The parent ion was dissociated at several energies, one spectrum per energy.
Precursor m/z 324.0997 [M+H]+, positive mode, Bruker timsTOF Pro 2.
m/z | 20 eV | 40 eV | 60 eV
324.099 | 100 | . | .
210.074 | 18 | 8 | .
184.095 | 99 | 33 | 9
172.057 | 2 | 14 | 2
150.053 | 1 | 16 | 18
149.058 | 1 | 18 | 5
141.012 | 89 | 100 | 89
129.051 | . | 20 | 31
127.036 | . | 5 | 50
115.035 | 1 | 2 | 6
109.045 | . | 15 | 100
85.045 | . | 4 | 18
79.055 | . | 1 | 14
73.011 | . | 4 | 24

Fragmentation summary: 210.074 C8H11F3NO2+, 184.095 C7H13F3NO+, 172.057 C8H8F2NO+, 150.053 C6H7F3N+, 149.058 C7H8F3+, 141.012 C5H5N2OS+, 129.051 C7H7F2+
What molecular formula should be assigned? C12H16F3N3O2S
Structure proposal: Cc1cnc(NC(=O)N2CCC(C(O)C(F)(F)F)CC2)s1
